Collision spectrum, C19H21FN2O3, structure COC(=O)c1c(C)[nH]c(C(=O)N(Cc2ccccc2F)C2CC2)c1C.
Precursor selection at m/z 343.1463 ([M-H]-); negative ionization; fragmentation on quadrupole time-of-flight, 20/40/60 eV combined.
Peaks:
mz | height
----- | -----
343.147 | 100.0
323.141 | 66.3
151.065 | 25.3
240.104 | 14.1
116.051 | 11.5
268.098 | 10.0
267.091 | 9.6
208.077 | 7.3
213.093 | 6.7
121.054 | 4.4
264.127 | 4.3
92.051 | 4.1
CCS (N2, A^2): 184.7
